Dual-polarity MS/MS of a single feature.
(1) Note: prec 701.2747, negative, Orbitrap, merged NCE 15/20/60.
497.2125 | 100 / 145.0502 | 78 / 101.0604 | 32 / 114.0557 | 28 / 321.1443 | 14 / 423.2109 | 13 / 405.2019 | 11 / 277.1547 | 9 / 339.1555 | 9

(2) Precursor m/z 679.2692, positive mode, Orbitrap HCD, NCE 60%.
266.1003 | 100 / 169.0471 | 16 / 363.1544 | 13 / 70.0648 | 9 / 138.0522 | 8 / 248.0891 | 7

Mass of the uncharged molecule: 656.2765 from 701.2747 as [M+HCOO]-; 656.2800 from 679.2692 as [M+Na]+.
formula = C30H44N2O14
fragments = from the [M+Na]+ precursor, 363.1544 C18H23N2O6+, 266.1003 C11H17NNaO5+, 169.0471 C6H10NaO4+, 138.0522 C5H9NNaO2+, 70.0648 C4H8N+
smiles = O=C(OCOC(=O)C1CCCN1C(=O)CCCCC(=O)N1CCCC1C(=O)OCOC(=O)OC1CCOCC1)OC1CCOCC1
name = amyloid P-IN-1
